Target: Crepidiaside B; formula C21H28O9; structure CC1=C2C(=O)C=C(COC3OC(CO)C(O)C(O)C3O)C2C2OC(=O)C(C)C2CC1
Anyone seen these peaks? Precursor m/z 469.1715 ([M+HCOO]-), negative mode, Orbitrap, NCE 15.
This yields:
44.998,0.42(CHO2-)  59.014,0.03(C2H3O2-)  71.014,0.02(C3H3O2-)  89.024,0.07(C3H5O3-)  101.025,0.03(C4H5O3-)  119.035,0.04(C4H7O4-)  179.056,0.10(C6H11O6-)  199.113,0.05(C14H15O-)  243.102,0.08(C15H15O3-)  261.112,0.02(C15H17O4-)  423.164,1.00(C21H27O9-)  469.170,0.24.
